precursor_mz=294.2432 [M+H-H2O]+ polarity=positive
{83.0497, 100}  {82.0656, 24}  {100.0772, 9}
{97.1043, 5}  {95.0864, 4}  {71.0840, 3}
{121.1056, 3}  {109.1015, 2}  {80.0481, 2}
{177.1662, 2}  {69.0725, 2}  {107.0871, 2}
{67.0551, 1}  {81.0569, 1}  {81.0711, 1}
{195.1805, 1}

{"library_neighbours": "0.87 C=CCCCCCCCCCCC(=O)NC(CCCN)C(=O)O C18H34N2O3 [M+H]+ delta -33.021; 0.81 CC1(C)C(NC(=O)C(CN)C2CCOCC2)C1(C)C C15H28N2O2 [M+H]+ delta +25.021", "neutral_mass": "311.2460", "formula": "C18H33NO3", "fragments": "100.0772 C5H10NO+; 83.0497 C5H7O+; 82.0656 C5H8N+", "smiles": "CCC(C)(C)C1CCC(CC(=O)NCC2(O)CCOC2)CC1", "name": "N-[(3-hydroxyoxolan-3-yl)methyl]-2-[4-(2-methylbutan-2-yl)cyclohexyl]acetamide", "instrument": "Bruker timsTOF Pro 2", "collision_energy": "40 eV", "ccs": "181.8"}
